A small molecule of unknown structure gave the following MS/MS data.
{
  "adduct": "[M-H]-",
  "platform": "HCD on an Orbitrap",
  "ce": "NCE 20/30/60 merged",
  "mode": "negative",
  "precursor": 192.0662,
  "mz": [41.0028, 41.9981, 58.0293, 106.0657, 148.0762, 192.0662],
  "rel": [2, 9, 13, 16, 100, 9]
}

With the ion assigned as [M-H]-, the free molecule has mass 192.0662 + 1.0073 = 193.0735.
Formula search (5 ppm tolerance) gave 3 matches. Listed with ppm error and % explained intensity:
C8H13F2NS -1.0 ppm, 11%
C10H11NO3 -2.2 ppm, 100%
C5H12ClN5O +2.3 ppm, 18%
Evidence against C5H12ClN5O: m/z 148.0762 is matched only by C9H10NO- from C10H11NO3.
Result: C10H11NO3 explains the most MS/MS signal at -2.2 ppm, RDBE 6.
Here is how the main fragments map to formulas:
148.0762 C9H10NO-, loss of carbon dioxide (CO2)
106.0657 C7H8N-, loss of C3H2O3
58.0293 C2H4NO-, loss of C8H6O2
41.9981 CNO-, loss of C9H10O2; cyanate
Substructures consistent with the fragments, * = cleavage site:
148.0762 *c1cc(NC(C)=O)ccc1C
106.0657 *Nc1ccc(C)c(*)c1
58.0293 *NC(C)=O
The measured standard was 5-acetamido-2-methylbenzoic acid (C10H11NO3), SMILES CC(=O)Nc1ccc(C)c(C(=O)O)c1.
